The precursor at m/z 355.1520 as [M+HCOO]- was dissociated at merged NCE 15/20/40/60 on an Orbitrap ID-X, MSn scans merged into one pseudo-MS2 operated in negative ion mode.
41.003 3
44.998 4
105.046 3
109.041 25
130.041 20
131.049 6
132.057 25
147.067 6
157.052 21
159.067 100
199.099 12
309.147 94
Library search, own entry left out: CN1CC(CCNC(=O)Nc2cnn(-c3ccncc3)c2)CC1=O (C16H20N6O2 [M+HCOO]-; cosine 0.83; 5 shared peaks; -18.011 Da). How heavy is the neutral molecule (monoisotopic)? 310.1542. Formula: C16H18N6O. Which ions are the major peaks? 309.147 C16H17N6O-, 199.099 C11H11N4-, 159.067 C8H7N4-, 157.052 C8H5N4-, 132.057 C7H6N3-, 131.049 C7H5N3-, 130.041 C7H4N3-, 109.041 C5H5N2O-. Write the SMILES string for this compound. Cc1ccc(=O)n(CC2CN(c3ncnc4cc(C)[nH]c34)C2)n1.
